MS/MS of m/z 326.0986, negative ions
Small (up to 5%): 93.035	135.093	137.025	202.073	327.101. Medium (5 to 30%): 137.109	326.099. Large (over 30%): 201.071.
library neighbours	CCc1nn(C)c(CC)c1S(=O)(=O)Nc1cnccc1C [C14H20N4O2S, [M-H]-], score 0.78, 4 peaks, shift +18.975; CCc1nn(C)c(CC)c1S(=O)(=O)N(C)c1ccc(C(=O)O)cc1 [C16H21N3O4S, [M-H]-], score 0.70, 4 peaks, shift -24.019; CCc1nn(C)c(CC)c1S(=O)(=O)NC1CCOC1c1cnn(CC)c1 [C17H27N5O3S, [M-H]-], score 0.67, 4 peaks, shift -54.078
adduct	[M-H]-
formula	C14H18FN3O3S
fragments	137.109 C8H13N2-; 93.035 C6H5O-
smiles	CCc1nn(C)c(CC)c1S(=O)(=O)Nc1cc(F)ccc1O
instrument	Bruker timsTOF Pro 2
collision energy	stepped 20/40/60 eV
ccs	169.6
